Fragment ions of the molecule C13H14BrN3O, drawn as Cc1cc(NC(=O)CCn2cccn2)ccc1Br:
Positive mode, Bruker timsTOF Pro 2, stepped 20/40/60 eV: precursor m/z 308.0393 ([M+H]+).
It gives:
above 30% of base peak | 107.073; 123.055; 240.002
5-30% | 69.045; 106.065; 133.089; 160.076; 161.083; 221.992; 308.039
CCS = 165.2
